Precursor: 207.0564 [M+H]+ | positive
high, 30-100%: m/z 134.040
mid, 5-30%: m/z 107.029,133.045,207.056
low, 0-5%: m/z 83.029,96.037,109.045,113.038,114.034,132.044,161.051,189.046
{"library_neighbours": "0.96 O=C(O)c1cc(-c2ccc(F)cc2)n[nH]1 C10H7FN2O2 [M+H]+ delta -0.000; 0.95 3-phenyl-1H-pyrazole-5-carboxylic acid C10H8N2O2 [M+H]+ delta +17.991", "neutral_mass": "206.0492", "formula": "C10H7FN2O2", "smiles": "c1ccc(-c2cc(C(=O)O)[nH]n2)c(F)c1", "instrument": "Orbitrap ID-X", "collision_energy": "NCE 60"}
